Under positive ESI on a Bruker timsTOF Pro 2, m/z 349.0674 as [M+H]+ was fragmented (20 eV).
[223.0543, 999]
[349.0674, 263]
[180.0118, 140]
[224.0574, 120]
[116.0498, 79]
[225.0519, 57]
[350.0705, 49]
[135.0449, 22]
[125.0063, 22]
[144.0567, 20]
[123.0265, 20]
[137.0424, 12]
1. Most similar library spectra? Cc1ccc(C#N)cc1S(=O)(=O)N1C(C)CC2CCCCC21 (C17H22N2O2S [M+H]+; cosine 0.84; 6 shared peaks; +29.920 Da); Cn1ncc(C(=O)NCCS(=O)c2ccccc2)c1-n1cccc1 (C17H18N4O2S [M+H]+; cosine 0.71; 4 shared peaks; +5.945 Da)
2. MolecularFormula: C16H16N2O3S2
3. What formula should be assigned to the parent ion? C16H17N2O3S2+
4. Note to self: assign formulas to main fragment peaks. 223.0543 C10H11N2O2S+; 180.0118 C8H6NO2S+; 116.0498 C8H6N+
5. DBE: 10
6. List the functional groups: nitrile, sulfonamide, benzene ring
7. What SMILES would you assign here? N(CCS(=O)c1ccccc1)S(=O)(=O)c1ccc(C#N)cc1C
